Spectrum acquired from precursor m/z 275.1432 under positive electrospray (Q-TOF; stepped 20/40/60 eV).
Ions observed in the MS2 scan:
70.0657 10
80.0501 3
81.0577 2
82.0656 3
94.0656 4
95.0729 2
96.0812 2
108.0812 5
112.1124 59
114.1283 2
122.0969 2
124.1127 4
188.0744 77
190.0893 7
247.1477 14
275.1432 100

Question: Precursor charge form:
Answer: [M+H]+
Question: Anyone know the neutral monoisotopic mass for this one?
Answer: 274.1351
Question: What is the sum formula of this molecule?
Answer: C12H22N2O3S
Question: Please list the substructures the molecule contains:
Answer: lactam, sulfone, tertiary amine
Question: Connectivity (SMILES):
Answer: CC(C)N1CCCC(N2CCS(=O)(=O)CC2)C1=O
Question: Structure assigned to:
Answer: 4-[2-oxo-1-(propan-2-yl)piperidin-3-yl]-1lambda6-thiomorpholine-1,1-dione
